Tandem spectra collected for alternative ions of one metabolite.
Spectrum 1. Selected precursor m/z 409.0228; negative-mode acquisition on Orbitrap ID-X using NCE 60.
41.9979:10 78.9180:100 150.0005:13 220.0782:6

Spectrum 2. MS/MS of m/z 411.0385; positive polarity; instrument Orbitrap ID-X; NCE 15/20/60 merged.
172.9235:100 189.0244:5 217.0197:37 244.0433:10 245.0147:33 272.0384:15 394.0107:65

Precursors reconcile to 410.0301 from 409.0228 as [M-H]-; 410.0312 from 411.0385 as [M+H]+.
Question: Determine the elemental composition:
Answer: C17H19BrN2O3S
Question: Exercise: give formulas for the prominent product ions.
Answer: from the [M+H]+ precursor, 394.0107 C17H17BrNO3S+, 272.0384 C14H10NO3S+, 245.0147 C12H7NO3S+, 217.0197 C11H7NO2S+, 172.9235 C5H2BrO2+
Question: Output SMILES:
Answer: CCCC1CCc2c(sc(NC(=O)c3ccc(Br)o3)c2C(N)=O)C1
